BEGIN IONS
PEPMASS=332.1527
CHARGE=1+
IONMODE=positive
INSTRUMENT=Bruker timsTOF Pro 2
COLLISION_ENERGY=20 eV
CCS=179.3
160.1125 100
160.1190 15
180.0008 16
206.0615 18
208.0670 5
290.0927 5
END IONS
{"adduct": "[M+H-H2O]+", "neutral_mass": "349.1539", "candidate_formulas": "C10H26Cl2FN7O (0.0 ppm), C19H19N5O2 (+6.1 ppm), C11H26F3N5S2 (-6.3 ppm); 53 CHNOPSFCl formulas within 10 ppm", "formula": "C19H19N5O2", "smiles": "O=C(Nc1ccnc2ccnn12)C(c1ccccc1)N1CCCCC1=O"}
